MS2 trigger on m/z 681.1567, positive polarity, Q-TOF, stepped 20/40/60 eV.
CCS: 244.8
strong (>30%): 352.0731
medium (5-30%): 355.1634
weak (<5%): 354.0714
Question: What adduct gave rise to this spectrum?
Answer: [2M+Na]+
Question: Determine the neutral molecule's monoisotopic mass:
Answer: 329.0834
Question: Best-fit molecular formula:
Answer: C16H15N3O3S
Question: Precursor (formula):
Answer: C32H30N6NaO6S2+
